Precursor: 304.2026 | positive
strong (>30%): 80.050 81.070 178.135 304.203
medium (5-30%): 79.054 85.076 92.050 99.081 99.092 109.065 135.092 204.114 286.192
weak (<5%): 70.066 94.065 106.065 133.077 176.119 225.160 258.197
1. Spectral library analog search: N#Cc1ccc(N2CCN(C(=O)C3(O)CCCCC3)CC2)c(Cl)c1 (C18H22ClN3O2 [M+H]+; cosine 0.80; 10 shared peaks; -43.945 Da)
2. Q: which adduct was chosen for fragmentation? [M+H]+
3. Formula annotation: C17H25N3O2
4. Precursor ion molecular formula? C17H26N3O2+
5. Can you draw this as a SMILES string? O=C(N1CCN(Cc2ccncc2)CC1)C1(O)CCCCC1
6. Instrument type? Bruker timsTOF Pro 2
7. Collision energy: 20/40/60 eV combined
8. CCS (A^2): 179.3
